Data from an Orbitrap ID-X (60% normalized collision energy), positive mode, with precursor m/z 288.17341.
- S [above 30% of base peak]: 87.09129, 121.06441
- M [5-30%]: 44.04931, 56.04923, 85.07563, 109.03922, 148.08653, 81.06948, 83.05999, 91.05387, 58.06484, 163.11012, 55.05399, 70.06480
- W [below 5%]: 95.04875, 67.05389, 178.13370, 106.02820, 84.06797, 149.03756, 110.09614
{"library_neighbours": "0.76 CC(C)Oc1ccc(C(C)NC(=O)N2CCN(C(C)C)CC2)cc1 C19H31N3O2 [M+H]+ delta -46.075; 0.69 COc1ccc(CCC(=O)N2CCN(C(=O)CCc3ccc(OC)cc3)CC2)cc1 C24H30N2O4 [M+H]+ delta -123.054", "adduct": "[M+H]+", "candidate_formulas": "C10H23F2N3O4 (+1.6 ppm), C13H25N3O2S (-2.1 ppm), C15H26ClNO2 (+3.2 ppm), C14H26NO3P (+3.8 ppm), C21H21N (-4.4 ppm); 7 CHNOPSFCl formulas within 5 ppm", "formula": "C13H25N3O2S", "fragments": "87.09129 C4H11N2+; 85.07563 C4H9N2+; 81.06948 C6H9+; 56.04923 C3H6N+; 44.04931 C2H6N+", "groups": "secondary amine, sulfonamide, piperidine, piperazine", "smiles": "O=S(=O)(N1CCNCC1)N1CCCCC1C1CCC1"}
